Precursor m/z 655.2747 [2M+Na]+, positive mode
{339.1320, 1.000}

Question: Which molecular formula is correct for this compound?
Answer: C17H20N2O4
Question: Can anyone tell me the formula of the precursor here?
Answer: C34H40N4NaO8+
Question: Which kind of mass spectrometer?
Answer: Bruker timsTOF Pro 2
Question: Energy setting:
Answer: 20 eV
Question: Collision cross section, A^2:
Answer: 262.1
